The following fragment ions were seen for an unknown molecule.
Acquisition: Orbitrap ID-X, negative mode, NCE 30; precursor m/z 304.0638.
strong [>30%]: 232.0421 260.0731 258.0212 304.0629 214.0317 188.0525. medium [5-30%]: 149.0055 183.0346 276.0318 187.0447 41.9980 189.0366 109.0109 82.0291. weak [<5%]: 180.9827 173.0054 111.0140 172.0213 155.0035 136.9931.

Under [M-H]-, neutral M equals 304.0638 + 1.0073 = 305.0711 Da.
Candidates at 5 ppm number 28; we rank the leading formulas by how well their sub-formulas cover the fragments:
C15H15NO4S -3.6 ppm, 100%
C7H17ClFN5O3S -4.6 ppm, 95%
C9H14F3NO7 -3.8 ppm, 94%
Result: C15H15NO4S explains the most MS/MS signal at -3.6 ppm, RDBE 9.
Fragment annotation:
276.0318 C13H10NO4S-, loss of ethylene (C2H4)
260.0731 C14H14NO2S-, loss of carbon dioxide (CO2)
258.0212 C13H8NO3S-, loss of ethanol (C2H6O)
214.0317 C12H8NOS-, loss of C3H6O3
188.0525 C11H10NS-, loss of C4H4O4
183.0346 C8H9NO2S-, loss of C7H5O2
41.9980 CNO-, loss of C14H14O3S; cyanate
Observed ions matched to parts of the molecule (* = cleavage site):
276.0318 *OC(=O)c1c(C)[nH]c(=O)c(Sc2ccccc2)c1O
258.0212 *C(=O)c1c(C)[nH]c(=O)c(Sc2ccccc2)c1O
214.0317 *c1c(C)[nH]c(=O)c(Sc2ccccc2)c1*
Structure: CCOC(=O)c1c(C)[nH]c(=O)c(Sc2ccccc2)c1O (C15H15NO4S).
